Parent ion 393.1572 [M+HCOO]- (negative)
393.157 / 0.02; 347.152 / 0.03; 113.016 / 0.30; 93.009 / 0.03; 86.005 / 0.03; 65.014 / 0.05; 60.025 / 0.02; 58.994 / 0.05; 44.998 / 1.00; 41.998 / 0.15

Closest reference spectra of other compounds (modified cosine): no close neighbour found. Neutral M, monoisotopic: 348.1598. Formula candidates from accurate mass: C12H21F5N4O2 (+1.5 ppm), C14H26Cl2N6 (-1.7 ppm), C17H21FN4O3 (-2.2 ppm), C10H26F2N6OS2 (+3.6 ppm), C10H21FN10OS (-4.2 ppm); 33 CHNOPSFCl formulas within 5 ppm. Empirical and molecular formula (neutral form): C17H21FN4O3. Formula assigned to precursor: C18H22FN4O5-. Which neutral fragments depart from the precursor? CH2O2 (formic acid from the adduct) to 347.152. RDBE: 9. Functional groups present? amide; pyrimidine; aryl fluoride. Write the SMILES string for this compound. Cc1noc(C)c1CC(=O)NC1CCC(Oc2ncc(F)cn2)CC1. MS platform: Orbitrap ID-X, MSn scans merged into one pseudo-MS2. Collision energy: NCE 15/20/40/60 merged.
